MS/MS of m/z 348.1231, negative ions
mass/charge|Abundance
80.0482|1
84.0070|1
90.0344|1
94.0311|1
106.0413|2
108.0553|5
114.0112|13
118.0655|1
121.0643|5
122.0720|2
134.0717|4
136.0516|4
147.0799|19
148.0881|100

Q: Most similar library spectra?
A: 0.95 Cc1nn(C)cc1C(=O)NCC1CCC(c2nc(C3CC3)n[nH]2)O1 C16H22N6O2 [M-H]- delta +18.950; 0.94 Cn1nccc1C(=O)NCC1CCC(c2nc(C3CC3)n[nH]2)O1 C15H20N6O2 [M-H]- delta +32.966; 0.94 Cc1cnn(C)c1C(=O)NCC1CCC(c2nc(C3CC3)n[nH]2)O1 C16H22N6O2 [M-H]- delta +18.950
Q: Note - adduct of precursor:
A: [M-H]-
Q: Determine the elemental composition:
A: C16H20ClN5O2
Q: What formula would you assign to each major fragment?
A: 148.0881 C8H10N3-, 136.0516 C6H6N3O-, 134.0717 C7H8N3-, 114.0112 C5H5ClN-, 108.0553 C5H6N3-
Q: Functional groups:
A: amide; aryl chloride
Q: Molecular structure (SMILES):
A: Cn1cc(Cl)cc1C(=O)NCC1CCC(c2nc(C3CC3)n[nH]2)O1
Q: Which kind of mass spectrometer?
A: Bruker timsTOF Pro 2
Q: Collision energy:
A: 60 eV
Q: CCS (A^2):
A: 183.4
